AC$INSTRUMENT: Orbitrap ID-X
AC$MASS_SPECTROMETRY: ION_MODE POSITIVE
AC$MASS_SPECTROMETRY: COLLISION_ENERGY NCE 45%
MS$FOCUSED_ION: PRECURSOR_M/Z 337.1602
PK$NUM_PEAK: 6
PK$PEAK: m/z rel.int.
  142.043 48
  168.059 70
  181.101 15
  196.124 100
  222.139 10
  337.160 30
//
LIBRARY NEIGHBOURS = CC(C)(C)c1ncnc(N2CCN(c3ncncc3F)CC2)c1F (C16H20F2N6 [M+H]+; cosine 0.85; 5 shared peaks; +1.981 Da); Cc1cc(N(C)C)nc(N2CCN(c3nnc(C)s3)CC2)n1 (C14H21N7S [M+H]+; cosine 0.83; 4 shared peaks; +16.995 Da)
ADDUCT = [M+H]+
NEUTRAL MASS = 336.1532
FORMULA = C15H21FN6S
FRAGMENTS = 222.139 C12H17FN3+, 196.124 C10H15FN3+, 168.059 C7H10N3S+, 142.043 C5H8N3S+
GROUPS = piperazine; pyrimidine; aryl fluoride
SMILES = Cc1nnc(N2CCN(c3ncnc(C(C)(C)C)c3F)CC2)s1
